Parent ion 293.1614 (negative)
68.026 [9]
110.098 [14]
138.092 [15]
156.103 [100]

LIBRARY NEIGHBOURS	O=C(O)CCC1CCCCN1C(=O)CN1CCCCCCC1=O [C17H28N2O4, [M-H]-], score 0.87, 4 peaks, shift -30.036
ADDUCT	[M-H]-
NEUTRAL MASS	294.1692
CANDIDATE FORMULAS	C14H22N4O3 (-1.7 ppm), C8H23N8O2P (+1.8 ppm), C13H26O7 (+2.8 ppm), C14H25ClF2N2 (+4.2 ppm), C12H21F3N4O (+6.6 ppm); 14 CHNOPSFCl formulas within 10 ppm
FORMULA	C14H22N4O3
PRECURSOR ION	C14H21N4O3-
FRAGMENTS	156.103 C8H14NO2-; 138.092 C8H12NO-; 110.098 C7H12N-
NAME	3-{1-[4-(1H-1,2,4-triazol-1-yl)butanoyl]piperidin-2-yl}propanoic acid
SMILES	O=C(O)CCC1CCCCN1C(=O)CCCn1cncn1
INSTRUMENT	Bruker timsTOF Pro 2
COLLISION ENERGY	40 eV
CCS	168.7
